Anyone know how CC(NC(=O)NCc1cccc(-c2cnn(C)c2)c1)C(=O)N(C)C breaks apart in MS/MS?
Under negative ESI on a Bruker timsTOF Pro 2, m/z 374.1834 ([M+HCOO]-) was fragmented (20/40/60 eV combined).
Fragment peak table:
130.0653 (rel. 7)
157.0776 (rel. 3) [C10H9N2-]
185.0720 (rel. 9) [C11H9N2O-]
212.0833 (rel. 9) [C12H10N3O-]
283.1204 (rel. 75) [C15H15N4O2-]
306.0615 (rel. 3)
328.1779 (rel. 100) [C17H22N5O2-]
